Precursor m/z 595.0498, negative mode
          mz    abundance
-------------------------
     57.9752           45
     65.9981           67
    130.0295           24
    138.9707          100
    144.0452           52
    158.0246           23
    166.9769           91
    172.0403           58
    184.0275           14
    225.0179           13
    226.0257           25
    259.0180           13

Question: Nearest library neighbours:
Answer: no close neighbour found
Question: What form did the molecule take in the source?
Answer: [M-H]-
Question: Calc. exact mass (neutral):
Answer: 596.0565
Question: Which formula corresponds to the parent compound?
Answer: C23H13F9N4O3S
Question: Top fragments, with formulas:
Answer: 172.0403 C10H6NO2-, 144.0452 C9H6NO-
Question: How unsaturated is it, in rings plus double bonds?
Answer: 15
Question: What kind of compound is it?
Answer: Cinnamic acid amides
Question: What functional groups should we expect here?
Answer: amide; methoxy; nitrile; benzene ring; trifluoromethyl
Question: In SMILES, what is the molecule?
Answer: COc1cc(C=C(C#N)C(=O)Nc2nnc(C(F)(F)F)s2)ccc1OCc1ccc(C(F)(F)F)cc1C(F)(F)F
Question: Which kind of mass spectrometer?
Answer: Orbitrap ID-X
Question: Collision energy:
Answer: 60% (normalized)
